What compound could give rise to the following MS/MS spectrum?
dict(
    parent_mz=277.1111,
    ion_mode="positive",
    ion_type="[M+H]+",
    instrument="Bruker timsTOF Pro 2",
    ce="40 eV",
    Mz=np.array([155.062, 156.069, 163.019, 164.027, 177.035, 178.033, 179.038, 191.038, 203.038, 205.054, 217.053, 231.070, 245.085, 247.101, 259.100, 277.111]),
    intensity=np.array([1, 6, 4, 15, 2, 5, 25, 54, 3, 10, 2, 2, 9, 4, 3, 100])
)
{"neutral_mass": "276.1029", "precursor_ion": "C15H18ClN2O+", "fragments": "191.038 C10H8ClN2+, 179.038 C9H8ClN2+, 164.027 C9H7ClN+", "formula": "C15H17ClN2O", "rdbe": "8", "groups": "alcohol, aniline nitrogen, benzene ring, pyridine, piperidine, aryl chloride", "smiles": "OCC1CCN(c2ccnc3cc(Cl)ccc23)CC1"}
